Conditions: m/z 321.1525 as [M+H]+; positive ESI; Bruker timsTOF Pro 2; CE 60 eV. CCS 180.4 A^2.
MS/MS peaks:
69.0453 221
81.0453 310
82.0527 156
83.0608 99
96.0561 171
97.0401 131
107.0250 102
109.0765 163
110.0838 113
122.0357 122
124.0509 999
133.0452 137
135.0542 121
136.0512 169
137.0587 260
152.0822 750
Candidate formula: C16H18F2N4O
Can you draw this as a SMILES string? C(C)c1nn(C)cc1NC(=O)N1CCc2c(F)ccc(F)c2C1
